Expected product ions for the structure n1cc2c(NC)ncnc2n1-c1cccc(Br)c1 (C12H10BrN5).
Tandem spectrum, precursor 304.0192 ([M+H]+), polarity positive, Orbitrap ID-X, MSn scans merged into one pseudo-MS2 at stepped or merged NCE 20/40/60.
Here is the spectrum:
66.0464 5
75.0229 6
76.0307 14
79.0290 4
88.0307 15
94.0413 26
154.9491 4
166.9491 14
169.0635 4
172.9598 21
182.9553 20
194.0587 5
218.9554 23
232.9711 23
259.9819 41
304.0192 100
